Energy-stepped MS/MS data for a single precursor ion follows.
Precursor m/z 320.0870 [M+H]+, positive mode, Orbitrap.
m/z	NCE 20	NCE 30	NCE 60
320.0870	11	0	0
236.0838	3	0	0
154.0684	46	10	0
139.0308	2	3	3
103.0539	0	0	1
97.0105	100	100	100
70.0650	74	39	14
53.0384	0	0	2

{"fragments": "154.0684 C8H12NS+, 97.0105 C5H5S+, 70.0650 C4H8N+", "formula": "C17H18ClNOS", "smiles": "O=C(CCc1cccc(Cl)c1)N(Cc1ccsc1)C1CC1"}
